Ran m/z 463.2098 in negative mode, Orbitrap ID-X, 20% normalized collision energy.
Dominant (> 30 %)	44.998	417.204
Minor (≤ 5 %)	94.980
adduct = [M+HCOO]-
formula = C23H26N6O2
smiles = Cc1ccc(C(=O)NC2CCN(c3nnc4ccccn34)CC2)cc1N1CCCC1=O
name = 4-METHYL-3-(2-OXOPYRROLIDIN-1-YL)-N-(1-{[1,2,4]TRIAZOLO[4,3-A]PYRIDIN-3-YL}PIPERIDIN-4-YL)BENZAMIDE
